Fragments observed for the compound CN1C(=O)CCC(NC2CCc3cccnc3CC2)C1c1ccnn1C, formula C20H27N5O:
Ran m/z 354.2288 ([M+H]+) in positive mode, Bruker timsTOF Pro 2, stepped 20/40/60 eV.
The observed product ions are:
strong (>30%): 146.0973 354.2293
medium (5-30%): 95.0614 130.0662 131.0735 144.0818 150.1033 173.1082 178.0986 229.1345 258.1608 323.1875
